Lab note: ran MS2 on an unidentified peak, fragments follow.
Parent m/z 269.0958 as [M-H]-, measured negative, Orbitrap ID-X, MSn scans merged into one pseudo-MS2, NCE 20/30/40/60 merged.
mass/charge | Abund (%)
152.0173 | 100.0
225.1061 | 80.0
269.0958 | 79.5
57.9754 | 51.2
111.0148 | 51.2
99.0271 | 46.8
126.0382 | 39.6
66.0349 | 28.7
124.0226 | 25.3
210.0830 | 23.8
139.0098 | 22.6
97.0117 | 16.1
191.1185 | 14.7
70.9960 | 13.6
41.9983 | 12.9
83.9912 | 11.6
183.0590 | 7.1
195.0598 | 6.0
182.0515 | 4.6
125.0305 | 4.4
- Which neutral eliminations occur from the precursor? CO2 (carbon dioxide) to 225.1061
- Provide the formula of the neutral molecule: C12H18N2O3S
- Annotation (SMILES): CCCN(CC(=O)O)C(=O)c1ncsc1C(C)C
